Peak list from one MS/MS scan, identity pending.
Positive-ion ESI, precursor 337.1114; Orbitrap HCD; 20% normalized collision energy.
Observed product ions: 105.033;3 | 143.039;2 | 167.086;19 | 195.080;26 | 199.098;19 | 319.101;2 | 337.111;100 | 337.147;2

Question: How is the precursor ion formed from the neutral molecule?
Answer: [M+H]+
Question: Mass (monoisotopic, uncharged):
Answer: 336.1045
Question: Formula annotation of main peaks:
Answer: 195.080 C14H11O+, 167.086 C13H11+
Question: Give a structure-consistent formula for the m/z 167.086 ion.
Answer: C13H11+
Question: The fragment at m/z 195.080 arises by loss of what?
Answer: C4H6N4S
Question: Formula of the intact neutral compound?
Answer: C18H16N4OS
Question: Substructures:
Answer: ketone; aniline nitrogen; thioether; benzene ring; pyrimidine
Question: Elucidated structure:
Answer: Nc1cc(N)nc(SC(C(=O)c2ccccc2)c2ccccc2)n1
Question: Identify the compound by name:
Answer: 2-[(4,6-diaminopyrimidin-2-yl)sulfanyl]-1,2-diphenylethanone
